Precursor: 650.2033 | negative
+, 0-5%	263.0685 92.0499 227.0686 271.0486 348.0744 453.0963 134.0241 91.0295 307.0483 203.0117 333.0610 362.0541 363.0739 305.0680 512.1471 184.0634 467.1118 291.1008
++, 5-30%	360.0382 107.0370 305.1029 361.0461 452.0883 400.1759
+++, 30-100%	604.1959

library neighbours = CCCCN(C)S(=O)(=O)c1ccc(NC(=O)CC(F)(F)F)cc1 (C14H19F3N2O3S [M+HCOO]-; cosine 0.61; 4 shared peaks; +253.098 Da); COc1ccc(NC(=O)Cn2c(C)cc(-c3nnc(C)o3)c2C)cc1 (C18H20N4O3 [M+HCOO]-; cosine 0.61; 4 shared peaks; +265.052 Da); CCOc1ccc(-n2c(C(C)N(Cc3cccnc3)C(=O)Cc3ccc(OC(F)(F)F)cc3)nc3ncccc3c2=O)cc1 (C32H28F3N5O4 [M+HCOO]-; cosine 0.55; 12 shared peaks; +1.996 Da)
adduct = [M+HCOO]-
formula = C32H27F4N5O3
precursor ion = C33H28F4N5O5-
fragments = 604.1959 C32H26F4N5O3-, 92.0499 C6H6N-
neutral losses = CH2O2 (formic acid from the adduct) to 604.1959
smiles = CCOc1ccc(-n2c(C(C)N(Cc3cccnc3)C(=O)Cc3ccc(F)c(C(F)(F)F)c3)nc3ncccc3c2=O)cc1
instrument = Orbitrap ID-X
collision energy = merged NCE 15/20/60
